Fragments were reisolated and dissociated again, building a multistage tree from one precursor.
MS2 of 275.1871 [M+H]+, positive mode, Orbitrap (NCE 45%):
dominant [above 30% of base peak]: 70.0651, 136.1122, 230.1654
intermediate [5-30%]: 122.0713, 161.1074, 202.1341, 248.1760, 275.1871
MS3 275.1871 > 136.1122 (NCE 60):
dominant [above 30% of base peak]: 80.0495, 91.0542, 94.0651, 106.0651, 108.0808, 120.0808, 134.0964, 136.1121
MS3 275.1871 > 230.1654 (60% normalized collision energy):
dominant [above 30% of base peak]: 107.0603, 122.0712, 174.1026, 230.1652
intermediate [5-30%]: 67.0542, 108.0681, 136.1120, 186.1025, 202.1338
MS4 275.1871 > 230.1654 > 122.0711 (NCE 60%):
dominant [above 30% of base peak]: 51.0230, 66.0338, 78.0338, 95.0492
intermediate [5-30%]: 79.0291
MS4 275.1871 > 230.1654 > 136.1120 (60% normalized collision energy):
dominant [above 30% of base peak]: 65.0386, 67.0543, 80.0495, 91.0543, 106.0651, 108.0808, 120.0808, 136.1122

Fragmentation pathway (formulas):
C15H23N4O+ -(C6H9N3O)-> C9H14N+
C15H23N4O+ -(CH3NO)-> C14H20N3+ -(C8H12)-> C6H8N3+
C15H23N4O+ -(CH3NO)-> C14H20N3+ -(C5H6N2)-> C9H14N+
Formula: C15H22N4O
Smiles: NC(=O)c1cc(N2CCC(C3CCCN3)CC2)ccn1
